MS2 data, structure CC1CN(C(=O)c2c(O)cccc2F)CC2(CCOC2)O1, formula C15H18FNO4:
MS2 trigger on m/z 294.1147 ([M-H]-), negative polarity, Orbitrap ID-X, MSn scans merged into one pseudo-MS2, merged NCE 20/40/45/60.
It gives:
Mass | 41.003 | 49.008 | 63.024 | 65.003 | 91.019 | 111.025 | 155.015 | 294.114
I(rel) | 16 | 3 | 2 | 7 | 25 | 100 | 5 | 38
